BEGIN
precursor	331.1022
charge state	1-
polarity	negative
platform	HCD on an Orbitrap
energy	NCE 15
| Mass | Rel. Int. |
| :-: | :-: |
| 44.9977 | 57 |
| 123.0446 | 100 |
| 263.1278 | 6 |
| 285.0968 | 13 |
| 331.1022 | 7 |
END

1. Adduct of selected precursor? [M+HCOO]-
2. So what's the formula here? C13H18O7
3. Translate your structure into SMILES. c1(CO)ccccc1OC1OC(CO)C(O)C(O)C1O
4. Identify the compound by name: salicin
5. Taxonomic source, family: Salicaceae
